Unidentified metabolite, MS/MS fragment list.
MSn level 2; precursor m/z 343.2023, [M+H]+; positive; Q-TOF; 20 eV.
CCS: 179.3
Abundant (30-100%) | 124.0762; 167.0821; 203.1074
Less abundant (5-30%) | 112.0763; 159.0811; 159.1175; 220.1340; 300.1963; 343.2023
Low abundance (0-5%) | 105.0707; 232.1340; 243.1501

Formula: C20H26N2O3
Groups: amide; benzene ring
Smiles: CCc1onc(C)c1CNC(=O)C1CCCOC1c1ccc(C)cc1
Name: rac-(2R,3R)-N-[(5-ethyl-3-methyl-1,2-oxazol-4-yl)methyl]-2-(4-methylphenyl)oxane-3-carboxamide
